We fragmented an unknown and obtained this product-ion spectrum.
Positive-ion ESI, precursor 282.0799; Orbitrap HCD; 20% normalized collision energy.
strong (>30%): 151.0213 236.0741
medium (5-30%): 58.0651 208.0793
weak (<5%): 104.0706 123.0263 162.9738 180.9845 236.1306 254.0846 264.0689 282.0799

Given [M+H]+, one obtains M = 282.0799 - 1.0073 = 281.0726 Da.
How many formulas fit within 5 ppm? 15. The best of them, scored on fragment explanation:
C11H9F2N5O2 +0.7 ppm, 60%
C7H14F3NO7 +1.4 ppm, 60%
C13H15NO4S +1.6 ppm, 99%
C8H16ClN5O2S +4.6 ppm, 16%
Result: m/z 151.0213 explained (C8H7OS+, C13H15NO4S); not explained (C11H9F2N5O2).
Given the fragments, C13H15NO4S is the most plausible formula (+1.6 ppm; RDBE 7).
Fragment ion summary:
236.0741 C12H14NO2S+, loss of formic acid (or H2O + CO) (CH2O2)
208.0793 C11H14NOS+, loss of C2H2O3
151.0213 C8H7OS+, loss of C5H9NO3
58.0651 C3H8N+, loss of C10H8O4S
Everything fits C(C)(C)(NC(=O)C1CSc2ccccc2O1)C(=O)O, a C13H15NO4S molecule.
